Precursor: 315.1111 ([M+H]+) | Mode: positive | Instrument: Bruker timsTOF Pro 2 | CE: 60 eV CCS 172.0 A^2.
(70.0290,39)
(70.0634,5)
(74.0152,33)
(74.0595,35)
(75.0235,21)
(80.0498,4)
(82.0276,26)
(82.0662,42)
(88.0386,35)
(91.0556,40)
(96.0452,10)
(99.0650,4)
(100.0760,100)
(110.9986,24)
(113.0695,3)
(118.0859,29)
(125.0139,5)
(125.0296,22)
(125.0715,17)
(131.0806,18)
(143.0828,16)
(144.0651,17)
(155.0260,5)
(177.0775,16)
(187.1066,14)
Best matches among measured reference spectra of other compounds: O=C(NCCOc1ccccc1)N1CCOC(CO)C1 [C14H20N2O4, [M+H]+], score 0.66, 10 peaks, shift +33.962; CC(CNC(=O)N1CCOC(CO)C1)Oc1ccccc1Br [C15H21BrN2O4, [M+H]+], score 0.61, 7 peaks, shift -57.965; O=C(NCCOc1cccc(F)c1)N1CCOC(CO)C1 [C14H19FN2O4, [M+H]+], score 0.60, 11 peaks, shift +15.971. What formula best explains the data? C14H19ClN2O4. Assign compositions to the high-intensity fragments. 100.0760 C5H10NO+; 91.0556 C7H7+; 88.0386 C3H6NO2+; 82.0662 C5H8N+; 70.0290 C3H4NO+. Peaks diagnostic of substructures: 100.0760 = methylene-morpholinium. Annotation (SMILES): O=C(NCCOc1cccc(Cl)c1)N1CCOC(CO)C1. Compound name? N-[2-(3-chlorophenoxy)ethyl]-2-(hydroxymethyl)morpholine-4-carboxamide.
